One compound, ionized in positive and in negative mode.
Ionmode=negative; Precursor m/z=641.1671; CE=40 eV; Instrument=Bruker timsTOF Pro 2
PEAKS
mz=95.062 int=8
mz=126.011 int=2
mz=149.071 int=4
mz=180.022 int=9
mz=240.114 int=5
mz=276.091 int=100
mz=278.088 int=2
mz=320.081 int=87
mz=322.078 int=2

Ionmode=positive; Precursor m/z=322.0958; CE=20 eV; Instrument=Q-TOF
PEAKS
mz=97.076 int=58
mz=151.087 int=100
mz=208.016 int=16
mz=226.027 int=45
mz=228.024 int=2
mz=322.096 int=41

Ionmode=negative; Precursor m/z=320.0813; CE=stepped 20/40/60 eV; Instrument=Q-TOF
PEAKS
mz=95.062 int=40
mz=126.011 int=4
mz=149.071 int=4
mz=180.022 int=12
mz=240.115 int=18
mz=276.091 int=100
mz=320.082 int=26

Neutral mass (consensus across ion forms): 321.0872 from 641.1671 as [2M-H]-, 321.0885 from 322.0958 as [M+H]+, 321.0886 from 320.0813 as [M-H]-
Formula	C15H16ClN3O3
Fragments	from the [2M-H]- precursor, 320.081 C15H15ClN3O3-; 276.091 C14H15ClN3O-; 240.114 C14H14N3O-; 180.022 C9H7ClNO-; 95.062 C5H7N2-
Smiles	Cc1cc(C)n(CCC(=O)Nc2cc(Cl)cc(C(=O)O)c2)n1
